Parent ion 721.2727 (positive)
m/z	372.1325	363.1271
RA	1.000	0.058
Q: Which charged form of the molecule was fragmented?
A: [2M+Na]+
Q: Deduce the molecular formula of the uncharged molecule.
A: C20H19N3O3
Q: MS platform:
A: Bruker timsTOF Pro 2
Q: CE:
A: 40 eV
Q: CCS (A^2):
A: 257.4
